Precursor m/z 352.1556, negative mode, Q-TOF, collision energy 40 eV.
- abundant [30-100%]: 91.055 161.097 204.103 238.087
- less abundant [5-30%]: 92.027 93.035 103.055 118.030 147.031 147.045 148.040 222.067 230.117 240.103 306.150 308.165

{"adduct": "[M-H]-", "formula": "C21H23NO4", "precursor_ion": "C21H22NO4-", "rdbe": "11", "smiles": "O=C(NC(Cc1ccccc1)C(=O)O)c1cccc(OC2CCCC2)c1"}
